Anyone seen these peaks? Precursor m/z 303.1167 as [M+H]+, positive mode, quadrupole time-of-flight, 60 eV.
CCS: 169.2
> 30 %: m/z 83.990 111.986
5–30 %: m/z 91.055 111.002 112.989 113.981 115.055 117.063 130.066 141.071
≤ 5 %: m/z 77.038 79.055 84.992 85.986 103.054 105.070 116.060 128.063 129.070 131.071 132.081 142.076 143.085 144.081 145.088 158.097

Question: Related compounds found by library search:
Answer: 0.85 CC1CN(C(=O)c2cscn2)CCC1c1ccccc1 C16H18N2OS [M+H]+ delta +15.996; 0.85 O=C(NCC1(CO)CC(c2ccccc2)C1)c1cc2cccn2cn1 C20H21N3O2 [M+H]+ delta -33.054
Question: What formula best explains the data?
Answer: C16H18N2O2S
Question: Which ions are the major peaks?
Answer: 141.071 C11H9+, 130.066 C9H8N+, 115.055 C9H7+, 111.986 C4H2NOS+, 111.002 C4H3N2S+, 105.070 C8H9+, 91.055 C7H7+, 83.990 C3H2NS+
Question: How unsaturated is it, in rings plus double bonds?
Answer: 9
Question: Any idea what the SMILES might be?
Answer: c1(C)ccccc1C1CN(C(=O)c2cscn2)C(C)CO1
Question: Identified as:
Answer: 5-methyl-2-(2-methylphenyl)-4-(1,3-thiazole-4-carbonyl)morpholine
